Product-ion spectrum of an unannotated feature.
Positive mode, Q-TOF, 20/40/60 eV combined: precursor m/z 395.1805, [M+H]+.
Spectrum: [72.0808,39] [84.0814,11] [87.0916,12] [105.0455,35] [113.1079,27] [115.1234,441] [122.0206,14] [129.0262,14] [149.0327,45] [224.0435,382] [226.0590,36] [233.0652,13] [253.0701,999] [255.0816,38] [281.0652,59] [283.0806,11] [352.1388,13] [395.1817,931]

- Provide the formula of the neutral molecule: C18H21F3N6O
- Top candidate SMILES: CCN1CCN(C(=O)CNc2cc(C(F)(F)F)nc(-c3cccnc3)n2)CC1
